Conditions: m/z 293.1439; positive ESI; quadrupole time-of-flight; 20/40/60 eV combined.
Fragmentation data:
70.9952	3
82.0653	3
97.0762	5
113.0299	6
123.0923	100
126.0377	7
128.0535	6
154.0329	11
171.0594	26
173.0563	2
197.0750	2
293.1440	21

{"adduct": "[M+H]+", "formula": "C14H20N4OS", "smiles": "CCc1nc(C)c(C(=O)NC(C)c2cnn(C)c2C)s1"}
